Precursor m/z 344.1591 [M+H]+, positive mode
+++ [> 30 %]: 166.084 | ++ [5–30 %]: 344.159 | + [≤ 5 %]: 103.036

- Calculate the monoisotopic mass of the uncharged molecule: 343.1508
- Top-ranked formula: C16H20F3N3O2
- What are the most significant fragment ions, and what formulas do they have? 166.084 C7H11F3N+; 103.036 C5H5F2+
- Top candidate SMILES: CNC(=O)c1cccc(NC(=O)CN2CCCC(C(F)(F)F)C2)c1
- Instrument: Bruker timsTOF Pro 2
- Collision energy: stepped 20/40/60 eV
- Collision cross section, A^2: 180.1
